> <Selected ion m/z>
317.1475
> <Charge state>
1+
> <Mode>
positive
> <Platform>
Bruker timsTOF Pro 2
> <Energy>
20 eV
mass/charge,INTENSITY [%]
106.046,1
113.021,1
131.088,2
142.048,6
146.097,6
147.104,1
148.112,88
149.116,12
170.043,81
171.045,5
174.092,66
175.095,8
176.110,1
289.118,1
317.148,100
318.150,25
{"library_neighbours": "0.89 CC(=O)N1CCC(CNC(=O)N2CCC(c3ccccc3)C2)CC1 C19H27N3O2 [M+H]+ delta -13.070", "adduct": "[M+H]+", "neutral_mass": "316.1399", "formula": "C15H19F3N2O2", "smiles": "CN(CC(O)C(F)(F)F)C(=O)c1cc(C2CC2)[nH]c1C1CC1"}
